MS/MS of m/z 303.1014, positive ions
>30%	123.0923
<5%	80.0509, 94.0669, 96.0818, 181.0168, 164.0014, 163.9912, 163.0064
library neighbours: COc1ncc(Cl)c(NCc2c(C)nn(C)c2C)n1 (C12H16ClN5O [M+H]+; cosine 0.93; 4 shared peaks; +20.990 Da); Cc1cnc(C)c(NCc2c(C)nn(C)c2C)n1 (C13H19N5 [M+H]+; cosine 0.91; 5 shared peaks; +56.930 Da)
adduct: [M+H]+
candidate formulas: C15H15ClN4O (+2.3 ppm), C15H23ClS2 (+3.8 ppm), C18H13F3O (+7.5 ppm); 58 CHNOPSFCl formulas within 10 ppm
formula: C15H15ClN4O
fragments: 123.0923 C7H11N2+, 80.0509 C5H6N+
smiles: N#CC1CCN(Cc2nc3ccc(Cl)cc3c(=O)[nH]2)CC1
name: 1-[(6-chloro-4-oxo-3,4-dihydroquinazolin-2-yl)methyl]piperidine-4-carbonitrile
instrument: Bruker timsTOF Pro 2
collision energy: 60 eV
ccs: 169.6
